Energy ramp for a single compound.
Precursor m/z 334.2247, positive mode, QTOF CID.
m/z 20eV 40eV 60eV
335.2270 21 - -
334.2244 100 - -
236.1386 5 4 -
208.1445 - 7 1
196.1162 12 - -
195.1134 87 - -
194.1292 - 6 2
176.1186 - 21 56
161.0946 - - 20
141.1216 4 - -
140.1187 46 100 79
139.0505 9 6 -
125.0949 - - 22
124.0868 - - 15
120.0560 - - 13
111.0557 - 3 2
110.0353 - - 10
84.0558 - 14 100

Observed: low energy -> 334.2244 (C17H28N5O2+) base peak; high energy -> 84.0558 (C3H6N3+) base peak.
Adduct: [M+H]+
Formula: C17H27N5O2
Smiles: CC(C)(C)c1cc(NC(=O)CCCc2nc(C(C)(C)C)no2)[nH]n1
